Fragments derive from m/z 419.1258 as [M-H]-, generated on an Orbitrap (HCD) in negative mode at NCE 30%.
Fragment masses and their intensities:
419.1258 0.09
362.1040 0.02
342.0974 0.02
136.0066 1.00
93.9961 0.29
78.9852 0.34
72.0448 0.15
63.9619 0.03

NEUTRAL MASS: 420.1331
PRECURSOR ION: C18H22F3N2O4S-
FRAGMENTS: 93.9961 CH4NO2S-; 78.9852 CH3O2S-; 72.0448 C3H6NO-; 63.9619 O2S-
FORMULA: C18H23F3N2O4S
RDBE: 7
GROUPS: amide, sulfone, benzene ring, piperidine, trifluoromethyl
SMILES: CNC(=O)CS(=O)(=O)C1CCN(C(=O)CCc2ccc(C(F)(F)F)cc2)CC1
